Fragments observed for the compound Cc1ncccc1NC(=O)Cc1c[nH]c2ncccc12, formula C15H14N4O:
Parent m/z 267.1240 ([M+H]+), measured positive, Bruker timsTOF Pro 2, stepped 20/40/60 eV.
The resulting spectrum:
mass/charge      Height         Ion
-----------------------------------
    267.124          36  C15H15N4O+
    135.056         100    C7H7N2O+
    133.077          13     C8H9N2+
    131.061          13     C8H7N2+
    109.077           8     C6H9N2+
    107.061          20     C6H7N2+
    104.051           3
     80.050           5      C5H6N+
